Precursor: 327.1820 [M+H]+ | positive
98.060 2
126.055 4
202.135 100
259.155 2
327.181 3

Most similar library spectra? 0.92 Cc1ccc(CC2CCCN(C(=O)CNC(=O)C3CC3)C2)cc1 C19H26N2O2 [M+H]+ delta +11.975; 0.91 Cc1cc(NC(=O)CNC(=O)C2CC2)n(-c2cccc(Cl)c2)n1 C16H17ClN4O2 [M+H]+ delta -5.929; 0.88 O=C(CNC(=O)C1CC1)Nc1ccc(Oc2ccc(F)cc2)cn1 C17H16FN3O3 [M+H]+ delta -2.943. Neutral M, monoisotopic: 326.1743. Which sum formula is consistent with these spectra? C18H22N4O2. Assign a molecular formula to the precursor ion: C18H23N4O2+. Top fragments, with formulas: 202.135 C12H16N3+, 126.055 C6H8NO2+. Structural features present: amide, aniline nitrogen, nitrile, benzene ring. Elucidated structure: N#Cc1ccccc1N1CCCN(C(=O)CNC(=O)C2CC2)CC1. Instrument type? Bruker timsTOF Pro 2. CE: 20 eV. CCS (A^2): 172.9.
